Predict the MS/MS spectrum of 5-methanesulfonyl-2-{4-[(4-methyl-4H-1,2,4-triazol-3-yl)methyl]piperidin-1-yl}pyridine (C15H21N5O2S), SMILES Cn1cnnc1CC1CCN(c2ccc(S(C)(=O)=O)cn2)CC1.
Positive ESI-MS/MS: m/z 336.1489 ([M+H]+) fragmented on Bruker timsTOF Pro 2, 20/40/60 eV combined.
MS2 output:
ProductMz:
97.0644; 98.0716; 107.0614; 110.0724; 122.0741; 134.0737; 136.0880; 137.0953; 150.1034; 159.0922; 161.1083; 164.1190; 237.0701; 257.1644; 336.1507
Rel. Int.:
4; 2; 3; 9; 2; 2; 15; 13; 13; 5; 6; 19; 4; 5; 100
